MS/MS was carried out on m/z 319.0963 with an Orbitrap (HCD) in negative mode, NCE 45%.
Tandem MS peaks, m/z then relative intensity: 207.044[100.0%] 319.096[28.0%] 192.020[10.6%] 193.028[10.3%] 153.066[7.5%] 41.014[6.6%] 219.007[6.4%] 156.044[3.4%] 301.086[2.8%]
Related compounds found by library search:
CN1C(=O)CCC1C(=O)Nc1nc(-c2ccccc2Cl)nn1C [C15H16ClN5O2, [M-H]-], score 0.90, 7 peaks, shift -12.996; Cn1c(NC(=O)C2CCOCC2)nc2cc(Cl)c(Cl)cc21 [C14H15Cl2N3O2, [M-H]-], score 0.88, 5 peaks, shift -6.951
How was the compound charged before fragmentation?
[M-H]-
Top-ranked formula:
C15H17ClN4O2
Which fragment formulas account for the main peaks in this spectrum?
219.007 C9H4ClN4O-, 207.044 C9H8ClN4-, 193.028 C8H6ClN4-
Molecular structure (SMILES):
Cn1nc(-c2ccccc2Cl)nc1NC(=O)C1CCOCC1
